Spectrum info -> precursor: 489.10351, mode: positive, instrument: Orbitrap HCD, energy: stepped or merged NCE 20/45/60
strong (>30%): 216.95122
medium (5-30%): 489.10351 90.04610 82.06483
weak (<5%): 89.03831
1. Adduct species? [M+H]+
2. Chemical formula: C23H25IN2O2
3. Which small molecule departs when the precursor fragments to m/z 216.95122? C16H20N2O2
4. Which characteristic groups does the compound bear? imide; tertiary amine; benzene ring; piperidine
5. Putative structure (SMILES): O=C1CCC(c2ccccc2)(C2CCN(Cc3ccc(I)cc3)CC2)C(=O)N1
6. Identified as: mAChR-IN-1
